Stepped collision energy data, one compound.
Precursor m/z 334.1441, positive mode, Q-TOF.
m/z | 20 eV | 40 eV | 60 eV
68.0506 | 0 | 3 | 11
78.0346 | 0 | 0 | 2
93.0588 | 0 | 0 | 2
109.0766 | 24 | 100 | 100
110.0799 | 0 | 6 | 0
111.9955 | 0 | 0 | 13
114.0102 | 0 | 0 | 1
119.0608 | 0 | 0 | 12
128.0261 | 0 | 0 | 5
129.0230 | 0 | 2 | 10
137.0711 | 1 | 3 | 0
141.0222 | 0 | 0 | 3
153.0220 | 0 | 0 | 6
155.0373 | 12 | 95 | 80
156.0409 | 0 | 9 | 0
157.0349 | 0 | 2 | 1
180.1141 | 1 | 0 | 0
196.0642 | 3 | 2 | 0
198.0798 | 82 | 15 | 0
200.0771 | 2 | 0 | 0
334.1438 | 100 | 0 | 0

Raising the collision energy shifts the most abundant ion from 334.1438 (C16H21ClN5O+) to 109.0766 (C6H9N2+).
Question: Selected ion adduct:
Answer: [M+H]+
Question: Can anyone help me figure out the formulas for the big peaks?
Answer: 198.0798 C9H13ClN3+; 155.0373 C7H8ClN2+; 129.0230 C5H6ClN2+; 119.0608 C7H7N2+; 111.9955 C5H3ClN+; 109.0766 C6H9N2+; 68.0506 C4H6N+
Question: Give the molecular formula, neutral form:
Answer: C16H20ClN5O
Question: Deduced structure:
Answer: Cc1n[nH]c(C)c1CC(=O)N1CCN(c2ncccc2Cl)CC1
Question: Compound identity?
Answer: 1-[4-(3-chloropyridin-2-yl)piperazin-1-yl]-2-(3,5-dimethyl-1H-pyrazol-4-yl)ethan-1-one
